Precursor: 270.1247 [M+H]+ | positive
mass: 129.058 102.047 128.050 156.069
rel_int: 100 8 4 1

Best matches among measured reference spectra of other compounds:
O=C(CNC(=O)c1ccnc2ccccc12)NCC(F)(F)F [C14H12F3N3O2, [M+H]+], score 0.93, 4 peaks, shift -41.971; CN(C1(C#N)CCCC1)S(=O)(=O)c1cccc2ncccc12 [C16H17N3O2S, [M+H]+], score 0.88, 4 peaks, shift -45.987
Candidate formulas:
C9H21Cl2N5 (+0.1 ppm), C13H20NO3P (-2.4 ppm), C15H15N3O2 (+3.7 ppm); 19 CHNOPSFCl formulas within 10 ppm
Candidate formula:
C15H15N3O2
Which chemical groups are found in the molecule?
amide; benzene ring; pyridine
Connectivity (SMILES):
C=CCNC(=O)CNC(=O)c1ccnc2ccccc12
MS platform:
Bruker timsTOF Pro 2
Energy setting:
60 eV
CCS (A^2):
168.4
